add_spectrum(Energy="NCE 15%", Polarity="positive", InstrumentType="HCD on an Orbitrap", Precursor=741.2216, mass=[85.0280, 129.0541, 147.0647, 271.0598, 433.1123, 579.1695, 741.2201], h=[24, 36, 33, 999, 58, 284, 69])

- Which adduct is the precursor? [M+H]+
- what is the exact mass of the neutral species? 740.2164
- Annotated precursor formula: C33H41O19+
- Top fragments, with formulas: 579.1695 C27H31O14+; 433.1123 C21H21O10+; 271.0598 C15H11O5+
- Peak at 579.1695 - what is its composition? C27H31O14+
- So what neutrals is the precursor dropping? C6H10O5 (an anhydrohexose) to 579.1695
- Formula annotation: C33H40O19
- What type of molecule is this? Phenylpropanoids and polyketides > Flavonoids
- Identify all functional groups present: phenol, alcohol, glycoside, benzene ring
- Deduced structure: CC1OC(OC2C(Oc3cc(O)c4c(=O)cc(-c5ccc(O)cc5)oc4c3)OC(COC3OC(CO)C(O)C(O)C3O)C(O)C2O)C(O)C(O)C1O
